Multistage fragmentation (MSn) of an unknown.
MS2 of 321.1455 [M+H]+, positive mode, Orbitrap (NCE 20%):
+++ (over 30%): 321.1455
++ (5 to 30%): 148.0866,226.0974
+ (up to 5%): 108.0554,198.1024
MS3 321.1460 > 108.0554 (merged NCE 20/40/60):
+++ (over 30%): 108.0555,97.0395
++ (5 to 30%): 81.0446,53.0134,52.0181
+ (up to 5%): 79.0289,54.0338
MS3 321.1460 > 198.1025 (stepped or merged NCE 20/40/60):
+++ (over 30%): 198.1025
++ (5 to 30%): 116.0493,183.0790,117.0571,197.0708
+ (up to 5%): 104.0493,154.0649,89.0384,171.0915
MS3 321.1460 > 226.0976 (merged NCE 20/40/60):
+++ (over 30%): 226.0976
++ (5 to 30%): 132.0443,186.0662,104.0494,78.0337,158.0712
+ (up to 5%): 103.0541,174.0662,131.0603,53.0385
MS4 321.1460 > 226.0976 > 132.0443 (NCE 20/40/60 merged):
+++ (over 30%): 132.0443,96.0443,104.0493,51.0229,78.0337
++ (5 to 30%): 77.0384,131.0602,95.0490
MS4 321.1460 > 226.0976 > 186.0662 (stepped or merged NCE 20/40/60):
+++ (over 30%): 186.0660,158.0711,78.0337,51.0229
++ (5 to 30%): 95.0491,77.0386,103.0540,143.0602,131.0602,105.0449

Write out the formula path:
C17H17N6O+ -(C12H11N3O)-> C5H6N3+
C17H17N6O+ -(C5H5N3O)-> C12H12N3+
C17H17N6O+ -(C4H5N3)-> C13H12N3O+ -(C5H6N2)-> C8H6NO+
C17H17N6O+ -(C4H5N3)-> C13H12N3O+ -(C3H4)-> C10H8N3O+
Question: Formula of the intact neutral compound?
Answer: C17H16N6O
Question: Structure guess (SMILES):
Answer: O=c1ccc(-c2ccncc2)nn1CC1CN(c2ncccn2)C1
